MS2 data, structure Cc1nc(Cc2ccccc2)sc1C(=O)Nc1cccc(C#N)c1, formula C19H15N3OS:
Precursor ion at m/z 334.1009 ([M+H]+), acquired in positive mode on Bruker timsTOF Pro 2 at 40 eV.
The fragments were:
dominant at m/z 91.0545 [C7H7+] 112.0218 [C5H6NS+] 139.0090 [C6H5NOS+] 157.0400 171.0557 187.0327 [C10H7N2S+] 215.0277 [C11H7N2OS+].
intermediate at m/z 111.0140 [C5H5NS+] 146.0063 188.0482 216.0444 334.1005 [C19H16N3OS+].
CCS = 184.5
